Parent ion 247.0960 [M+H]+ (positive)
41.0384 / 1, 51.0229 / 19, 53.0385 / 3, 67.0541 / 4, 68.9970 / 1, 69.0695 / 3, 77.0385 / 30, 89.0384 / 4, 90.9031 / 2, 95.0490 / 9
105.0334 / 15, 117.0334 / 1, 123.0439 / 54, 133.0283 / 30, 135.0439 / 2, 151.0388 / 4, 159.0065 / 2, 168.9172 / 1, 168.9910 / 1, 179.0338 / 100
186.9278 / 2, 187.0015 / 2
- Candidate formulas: C14H14O4 (-2.0 ppm), C8H15N4O3P (+2.2 ppm), C6H16ClFN4O3 (-3.1 ppm); 9 CHNOPSFCl formulas within 5 ppm
- what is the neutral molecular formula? C14H14O4
- Biosynthetic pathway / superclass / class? Shikimates and Phenylpropanoids / Coumarins
- What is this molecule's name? Prenyletin
- Structure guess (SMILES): CC(C)=CCOc1cc2oc(=O)ccc2cc1O
- Most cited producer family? Asteraceae
- Which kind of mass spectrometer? Orbitrap ID-X, MSn scans merged into one pseudo-MS2
- Energy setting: merged NCE 15/20/40/60
